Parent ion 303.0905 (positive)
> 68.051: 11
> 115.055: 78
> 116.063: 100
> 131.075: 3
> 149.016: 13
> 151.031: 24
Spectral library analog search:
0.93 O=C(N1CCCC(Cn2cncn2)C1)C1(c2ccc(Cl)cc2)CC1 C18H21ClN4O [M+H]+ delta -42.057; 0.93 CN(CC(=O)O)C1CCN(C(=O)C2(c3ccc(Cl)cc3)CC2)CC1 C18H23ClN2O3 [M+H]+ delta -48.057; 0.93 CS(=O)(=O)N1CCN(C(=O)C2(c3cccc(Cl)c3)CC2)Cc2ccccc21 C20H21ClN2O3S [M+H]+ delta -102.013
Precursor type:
[M+H]+
Top-ranked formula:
C16H15ClN2O2
Structure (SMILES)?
O=C(NC1CCc2cc(Cl)ccc21)c1cc(C2CC2)no1
Which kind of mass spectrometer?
Bruker timsTOF Pro 2
Collision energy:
60 eV
Collision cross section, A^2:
181.0
